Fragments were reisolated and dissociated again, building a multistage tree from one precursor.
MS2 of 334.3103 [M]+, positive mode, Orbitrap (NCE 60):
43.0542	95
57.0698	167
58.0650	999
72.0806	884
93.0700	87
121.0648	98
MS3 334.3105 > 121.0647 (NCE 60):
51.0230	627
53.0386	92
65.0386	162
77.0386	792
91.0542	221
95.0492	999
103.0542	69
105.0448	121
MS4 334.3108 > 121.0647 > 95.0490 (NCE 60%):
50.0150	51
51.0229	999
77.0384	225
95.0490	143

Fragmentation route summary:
C22H40NO+ -(C14H31N)-> C8H9O+ -(C2H2)-> C6H7O+
- Molecular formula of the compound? C22H40NO+
- SMILES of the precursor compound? C(CCCCC)CCCCCC[N+](C)(C)CCOc1ccccc1
- Which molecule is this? Domiphen
